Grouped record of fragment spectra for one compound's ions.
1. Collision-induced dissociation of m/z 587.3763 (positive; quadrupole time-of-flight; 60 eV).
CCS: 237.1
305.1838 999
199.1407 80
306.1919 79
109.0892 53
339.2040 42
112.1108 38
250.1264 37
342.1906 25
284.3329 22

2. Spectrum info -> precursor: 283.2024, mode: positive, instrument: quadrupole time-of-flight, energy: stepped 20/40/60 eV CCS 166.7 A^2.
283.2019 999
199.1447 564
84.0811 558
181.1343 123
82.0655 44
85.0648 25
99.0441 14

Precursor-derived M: 282.1935 from 587.3763 as [2M+Na]+, 282.1951 from 283.2024 as [M+H]+.
So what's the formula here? C15H26N2O3
What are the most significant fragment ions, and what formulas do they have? from the [M+H]+ precursor, 199.1447 C10H19N2O2+, 181.1343 C10H17N2O+, 84.0811 C5H10N+, 82.0655 C5H8N+
Any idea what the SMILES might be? CC(C)(C)C(=O)N1CCC(NC(=O)C2CCOC2)CC1
Can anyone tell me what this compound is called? N-[1-(2,2-dimethylpropanoyl)piperidin-4-yl]oxolane-3-carboxamide
